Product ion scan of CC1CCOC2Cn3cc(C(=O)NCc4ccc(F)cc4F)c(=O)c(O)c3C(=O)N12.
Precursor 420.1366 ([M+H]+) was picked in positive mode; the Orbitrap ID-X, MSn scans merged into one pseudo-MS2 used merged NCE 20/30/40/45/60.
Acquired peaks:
above 30% of base peak: 127.035 [C7H5F2+], 295.092, 420.137 [C20H20F2N3O5+]
5-30%: 44.049 [C2H6N+], 57.013, 81.013, 101.020, 107.029 [C7H4F+], 114.091 [C6H12NO+], 154.013, 177.029 [C8H5N2O3+], 195.040 [C8H7N2O4+], 200.019, 233.092 [C12H13N2O3+], 267.097, 277.082 [C13H13N2O5+]
